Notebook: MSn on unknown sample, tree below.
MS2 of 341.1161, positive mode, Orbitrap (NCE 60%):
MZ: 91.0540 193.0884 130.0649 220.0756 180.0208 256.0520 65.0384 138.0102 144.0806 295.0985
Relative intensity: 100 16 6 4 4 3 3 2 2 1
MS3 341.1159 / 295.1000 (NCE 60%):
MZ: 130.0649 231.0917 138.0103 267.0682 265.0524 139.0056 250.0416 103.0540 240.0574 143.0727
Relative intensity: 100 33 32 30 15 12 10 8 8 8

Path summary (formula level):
C18H18ClN4O+, minus H2N2O gives C18H16ClN2+
adduct	[M+H]+
formula	C18H17ClN4O
smiles	CCN(Cc1ccccc1)C(=O)c1cn(-c2ccccc2Cl)nn1
